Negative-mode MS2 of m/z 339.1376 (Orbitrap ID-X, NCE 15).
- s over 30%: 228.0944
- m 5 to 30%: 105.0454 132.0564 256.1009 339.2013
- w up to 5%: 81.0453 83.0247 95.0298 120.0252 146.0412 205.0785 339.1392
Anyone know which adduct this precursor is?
[M-H]-
Which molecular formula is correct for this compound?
C17H17FN6O
Annotate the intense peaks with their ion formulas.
256.1009 C13H11FN5-; 120.0252 C7H3FN-
Annotated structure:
Cn1cc(-c2cn(C(C(=O)NC3CC3)c3ccc(F)cc3)nn2)cn1
